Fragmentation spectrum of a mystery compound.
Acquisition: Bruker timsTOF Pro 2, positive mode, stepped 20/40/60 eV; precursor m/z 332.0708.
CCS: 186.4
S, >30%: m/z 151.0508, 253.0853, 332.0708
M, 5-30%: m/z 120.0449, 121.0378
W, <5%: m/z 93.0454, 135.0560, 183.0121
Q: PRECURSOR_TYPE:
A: [M+H]+
Q: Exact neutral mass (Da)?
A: 331.0627
Q: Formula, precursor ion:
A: C15H14N3O4S+
Q: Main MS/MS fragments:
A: 253.0853 C14H11N3O2+
Q: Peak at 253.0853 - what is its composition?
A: C14H11N3O2+
Q: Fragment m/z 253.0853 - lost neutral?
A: CH3O2S
Q: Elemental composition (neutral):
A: C15H13N3O4S
Q: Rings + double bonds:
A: 11
Q: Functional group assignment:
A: methoxy; benzene ring; pyridine
Q: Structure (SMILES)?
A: COc1cnccc1-c1noc(-c2ccc(S(C)(=O)=O)cc2)n1
